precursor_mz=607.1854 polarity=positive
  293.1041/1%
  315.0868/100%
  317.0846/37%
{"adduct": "[2M+Na]+", "formula": "C15H17ClN2O2", "precursor_ion": "C30H34Cl2N4NaO4+", "instrument": "Bruker timsTOF Pro 2", "collision_energy": "20/40/60 eV combined", "ccs": "240.0"}
